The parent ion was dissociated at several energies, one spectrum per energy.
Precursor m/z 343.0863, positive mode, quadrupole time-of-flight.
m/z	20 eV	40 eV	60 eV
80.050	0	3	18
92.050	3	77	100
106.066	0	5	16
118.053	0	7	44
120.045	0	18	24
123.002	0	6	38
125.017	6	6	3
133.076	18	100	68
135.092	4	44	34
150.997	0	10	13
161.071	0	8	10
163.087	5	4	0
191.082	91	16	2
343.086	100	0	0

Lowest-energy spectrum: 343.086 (C16H15N4O3S+) on top. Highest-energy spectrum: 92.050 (C6H6N+) on top.
1. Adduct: [M+H]+
2. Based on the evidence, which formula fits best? C16H14N4O3S
3. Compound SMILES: o1nc(-c2ccsc2)nc1C1OCC(=O)N(C)C1c1cccnc1
